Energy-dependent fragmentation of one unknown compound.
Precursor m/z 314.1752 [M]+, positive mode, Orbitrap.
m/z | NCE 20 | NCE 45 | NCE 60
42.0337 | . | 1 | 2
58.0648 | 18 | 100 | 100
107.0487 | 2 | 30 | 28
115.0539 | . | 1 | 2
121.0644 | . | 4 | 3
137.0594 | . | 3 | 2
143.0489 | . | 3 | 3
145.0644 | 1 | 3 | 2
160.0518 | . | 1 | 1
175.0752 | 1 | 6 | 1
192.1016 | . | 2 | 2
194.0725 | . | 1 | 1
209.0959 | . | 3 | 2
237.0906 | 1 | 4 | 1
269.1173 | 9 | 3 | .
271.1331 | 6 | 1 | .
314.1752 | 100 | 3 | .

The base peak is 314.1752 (C19H24NO3+) when the collision energy is low and 58.0648 (C3H8N+) when it is high.
{"fragments": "107.0487 C7H7O+; 58.0648 C3H8N+", "formula": "C19H24NO3+", "smiles": "C1C[N+](C)(C)C(Cc2ccc(O)cc2)c2cc(O)c(OC)cc21", "name": "Magnocurarine"}
